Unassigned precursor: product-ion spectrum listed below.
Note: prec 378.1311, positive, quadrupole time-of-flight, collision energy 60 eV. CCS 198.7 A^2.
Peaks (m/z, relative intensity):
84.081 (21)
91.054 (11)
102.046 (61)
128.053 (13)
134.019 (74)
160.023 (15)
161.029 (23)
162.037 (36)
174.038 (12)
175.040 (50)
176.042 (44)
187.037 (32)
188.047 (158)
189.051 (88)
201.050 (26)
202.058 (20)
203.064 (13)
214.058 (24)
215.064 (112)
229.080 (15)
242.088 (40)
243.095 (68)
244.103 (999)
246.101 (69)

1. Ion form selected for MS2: [M+H]+
2. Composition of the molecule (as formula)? C18H23N3O2S2
3. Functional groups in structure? aniline nitrogen; sulfonamide; benzene ring; piperidine; pyrrolidine; thiazole
4. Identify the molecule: 1-{4-[4-(pyrrolidine-1-sulfonyl)phenyl]-1,3-thiazol-2-yl}piperidine
5. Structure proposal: c1cc(-c2csc(N3CCCCC3)n2)ccc1S(=O)(=O)N1CCCC1
